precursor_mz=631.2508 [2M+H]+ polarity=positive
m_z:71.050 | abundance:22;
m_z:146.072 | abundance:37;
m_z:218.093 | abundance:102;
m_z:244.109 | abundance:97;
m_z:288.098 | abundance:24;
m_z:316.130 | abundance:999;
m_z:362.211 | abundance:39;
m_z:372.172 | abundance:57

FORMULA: C16H17N3O4
SMILES: O=C1OCCCN1c1ccc(-c2noc(C3CCCO3)n2)cc1
NAME: 3-(4-{5-[(2S)-oxolan-2-yl]-1,2,4-oxadiazol-3-yl}phenyl)-1,3-oxazinan-2-one
INSTRUMENT: Bruker timsTOF Pro 2
COLLISION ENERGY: 20/40/60 eV combined
CCS: 247.8
